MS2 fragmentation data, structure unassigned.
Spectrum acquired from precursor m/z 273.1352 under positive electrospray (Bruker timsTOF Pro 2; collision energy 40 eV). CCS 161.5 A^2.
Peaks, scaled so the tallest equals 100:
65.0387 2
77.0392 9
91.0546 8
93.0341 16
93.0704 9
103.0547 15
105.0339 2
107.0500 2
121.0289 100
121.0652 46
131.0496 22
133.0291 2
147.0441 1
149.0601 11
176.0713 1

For [M+H]+ the neutral molecule weighs 273.1352 - 1.0073 = 272.1279.
Formula: C14H16N4O2, +2.2 ppm, RDBE 9 (one of 19 candidates at 10 ppm).
How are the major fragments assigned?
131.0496 C9H7O+, loss of C5H10N4O
121.0652 C8H9O+, loss of C6H8N4O
121.0289 C7H5O2+, loss of C7H12N4
103.0547 C8H7+, loss of C6H10N4O2
93.0341 C6H5O+, loss of C8H12N4O
Bond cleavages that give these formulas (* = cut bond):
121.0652 *c1ccccc1OCC
121.0289 *Oc1ccccc1C(*)=O
93.0341 *Oc1ccccc1*
Confirmed: CCOc1ccccc1C(=O)N1CC(n2ccnn2)C1 (C14H16N4O2).
